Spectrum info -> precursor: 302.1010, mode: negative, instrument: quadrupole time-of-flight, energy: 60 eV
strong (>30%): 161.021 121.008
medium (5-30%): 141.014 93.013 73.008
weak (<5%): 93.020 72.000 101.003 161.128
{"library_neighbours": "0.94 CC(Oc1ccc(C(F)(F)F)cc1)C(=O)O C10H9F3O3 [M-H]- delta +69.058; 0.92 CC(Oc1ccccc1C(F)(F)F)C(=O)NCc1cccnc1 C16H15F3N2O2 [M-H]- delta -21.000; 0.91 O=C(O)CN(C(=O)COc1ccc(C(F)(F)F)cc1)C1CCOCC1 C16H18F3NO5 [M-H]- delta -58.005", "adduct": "[M-H]-", "formula": "C14H16F3NO3", "fragments": "93.020 C5H3NO-; 73.008 C6H-", "smiles": "O=C(NCCOc1cccc(C(F)(F)F)c1)C1(O)CCC1"}
